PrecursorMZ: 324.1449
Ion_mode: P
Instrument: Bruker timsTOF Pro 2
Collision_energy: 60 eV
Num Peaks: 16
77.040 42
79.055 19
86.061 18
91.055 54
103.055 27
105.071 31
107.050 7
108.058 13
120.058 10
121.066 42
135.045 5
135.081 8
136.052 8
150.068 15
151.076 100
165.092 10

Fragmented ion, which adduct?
[M+H]+
Monoisotopic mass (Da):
323.1369
Which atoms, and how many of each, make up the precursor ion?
C16H22NO6+
Annotate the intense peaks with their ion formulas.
151.076 C9H11O2+; 121.066 C8H9O+; 105.071 C8H9+; 103.055 C8H7+; 91.055 C7H7+; 86.061 C4H8NO+; 79.055 C6H7+; 77.040 C6H5+
Any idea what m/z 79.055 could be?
C6H7+
Name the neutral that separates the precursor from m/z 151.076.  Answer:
C7H11NO4
Anything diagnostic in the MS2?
91.055 = benzyl/tropylium, 77.040 = phenyl
Provide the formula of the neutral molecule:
C16H21NO6
Compute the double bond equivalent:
7
Detected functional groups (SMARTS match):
carboxylic acid; amide; methoxy; benzene ring; morpholine
Output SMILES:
c1c(OC)cc(CCC(=O)N2CCOC(C(=O)O)C2)cc1OC
Name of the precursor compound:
4-[3-(3,5-dimethoxyphenyl)propanoyl]morpholine-2-carboxylic acid
